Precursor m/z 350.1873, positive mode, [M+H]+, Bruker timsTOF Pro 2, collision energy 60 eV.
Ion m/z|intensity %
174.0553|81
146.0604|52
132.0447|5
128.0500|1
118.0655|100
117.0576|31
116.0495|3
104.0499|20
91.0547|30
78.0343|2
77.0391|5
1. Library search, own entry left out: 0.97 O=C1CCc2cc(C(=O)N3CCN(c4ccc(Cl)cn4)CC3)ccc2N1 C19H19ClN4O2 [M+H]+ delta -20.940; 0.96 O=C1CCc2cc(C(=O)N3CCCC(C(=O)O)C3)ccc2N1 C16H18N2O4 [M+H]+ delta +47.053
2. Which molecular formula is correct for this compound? C21H23N3O2
3. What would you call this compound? 6-[4-(3-methylphenyl)piperazine-1-carbonyl]-1,2,3,4-tetrahydroquinolin-2-one
4. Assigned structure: Cc1cccc(N2CCN(C(=O)c3ccc4c(c3)CCC(=O)N4)CC2)c1
